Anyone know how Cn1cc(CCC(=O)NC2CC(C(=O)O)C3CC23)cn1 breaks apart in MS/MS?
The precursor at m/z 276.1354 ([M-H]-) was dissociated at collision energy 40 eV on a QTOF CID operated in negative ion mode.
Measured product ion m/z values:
Tall (above 30% of base peak): 140.0717 [C7H10NO2-]
Medium (5-30%): 81.0465 [C4H5N2-], 138.0920 [C8H12NO-], 152.0825 [C7H10N3O-], 276.1350 [C14H18N3O3-]
Short (below 5%): 94.0671 [C6H8N-], 135.0561 [C7H7N2O-]
